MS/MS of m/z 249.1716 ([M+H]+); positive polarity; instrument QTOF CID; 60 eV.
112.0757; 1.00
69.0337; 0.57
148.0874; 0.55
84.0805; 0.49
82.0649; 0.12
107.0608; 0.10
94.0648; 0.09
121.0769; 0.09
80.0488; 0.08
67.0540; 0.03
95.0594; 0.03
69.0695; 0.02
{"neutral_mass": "248.1637", "formula": "C13H20N4O", "smiles": "Cc1cnc(C)c(N(C)CCN2CCCC2=O)n1", "name": "1-{2-[(3,6-dimethylpyrazin-2-yl)(methyl)amino]ethyl}pyrrolidin-2-one"}
